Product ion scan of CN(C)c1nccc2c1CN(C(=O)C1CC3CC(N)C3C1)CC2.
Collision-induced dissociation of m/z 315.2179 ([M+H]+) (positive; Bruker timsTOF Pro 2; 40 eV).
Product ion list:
| m/z | rel. int. |
|---|---|
| 161.1078 | 999 |
| 149.1061 | 377 |
| 132.0792 | 356 |
| 91.0591 | 324 |
| 178.1326 | 298 |
| 205.1117 | 281 |
| 147.0928 | 256 |
| 204.1145 | 243 |
Collision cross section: 195.7
